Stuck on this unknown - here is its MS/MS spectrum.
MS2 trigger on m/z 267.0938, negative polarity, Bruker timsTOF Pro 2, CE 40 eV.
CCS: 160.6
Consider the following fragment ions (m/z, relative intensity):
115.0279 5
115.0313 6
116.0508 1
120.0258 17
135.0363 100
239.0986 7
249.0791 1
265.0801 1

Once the [M-H]- adduct is accounted for, M = 267.0938 + 1.0073 = 268.1011 Da.
Taking C16H13FN2O from the 24 candidates at 10 ppm (-0.4 ppm error, RDBE 11).
Working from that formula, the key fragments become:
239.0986 C15H12FN2-, loss of carbon monoxide (CO)
135.0363 C7H4FN2-, loss of C9H8O
120.0258 C7H3FN-, loss of C9H9NO
Pieces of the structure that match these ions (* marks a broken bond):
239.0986 *Cc1ccccc1C(*)Nc1ccc(F)cc1C#N
135.0363 *Nc1ccc(F)cc1C#N
120.0258 *c1ccc(F)cc1C#N
Pretty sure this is N#Cc1cc(F)ccc1NC1c2ccccc2CC1O - formula checks out as C16H13FN2O.
